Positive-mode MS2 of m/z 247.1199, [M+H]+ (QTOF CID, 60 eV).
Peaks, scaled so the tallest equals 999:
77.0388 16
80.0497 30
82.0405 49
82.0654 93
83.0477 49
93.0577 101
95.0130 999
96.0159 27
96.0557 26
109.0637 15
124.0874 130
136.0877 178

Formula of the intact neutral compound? C12H14N4O2. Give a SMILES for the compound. O=C(NCc1nnc2n1CCCC2)c1ccco1.
